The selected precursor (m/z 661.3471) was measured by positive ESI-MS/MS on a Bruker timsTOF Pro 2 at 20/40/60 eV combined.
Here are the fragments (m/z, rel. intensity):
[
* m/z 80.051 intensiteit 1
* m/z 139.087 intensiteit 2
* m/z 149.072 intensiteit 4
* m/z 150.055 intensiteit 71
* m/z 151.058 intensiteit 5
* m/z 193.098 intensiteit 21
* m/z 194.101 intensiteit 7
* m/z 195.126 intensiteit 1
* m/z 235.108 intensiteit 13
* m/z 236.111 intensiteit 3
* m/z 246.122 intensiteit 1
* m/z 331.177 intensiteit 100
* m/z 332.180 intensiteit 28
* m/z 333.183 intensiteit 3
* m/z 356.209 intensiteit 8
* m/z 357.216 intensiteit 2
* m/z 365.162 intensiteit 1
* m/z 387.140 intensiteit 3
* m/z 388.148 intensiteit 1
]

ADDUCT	[2M+H]+
FORMULA	C17H22N4O3
PRECURSOR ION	C34H45N8O6+
GROUPS	amide; methoxy; pyridine; morpholine; pyrazole
SMILES	COc1nc(C)ccc1C(=O)N1CCOCC1c1c(C)n[nH]c1C
